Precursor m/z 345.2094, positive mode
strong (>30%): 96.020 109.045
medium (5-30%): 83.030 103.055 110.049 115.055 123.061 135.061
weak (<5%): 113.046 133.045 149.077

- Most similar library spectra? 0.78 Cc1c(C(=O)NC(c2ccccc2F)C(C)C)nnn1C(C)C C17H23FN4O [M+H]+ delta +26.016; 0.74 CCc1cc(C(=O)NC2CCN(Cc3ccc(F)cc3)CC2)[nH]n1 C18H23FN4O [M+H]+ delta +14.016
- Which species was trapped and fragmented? [M+H]+
- Formula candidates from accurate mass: C19H25FN4O (+2.6 ppm), C18H30ClFN2O (-2.7 ppm), C10H29ClN8O3 (-8.7 ppm), C12H30FN4O4P (+9.5 ppm); 31 CHNOPSFCl formulas within 10 ppm
- What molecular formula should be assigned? C19H25FN4O
- Annotated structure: CC1(Cc2ccc(F)cc2)CCCN1C(=O)c1ncn(C(C)(C)C)n1
- MS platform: Bruker timsTOF Pro 2
- Collision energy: 60 eV
- CCS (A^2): 182.0
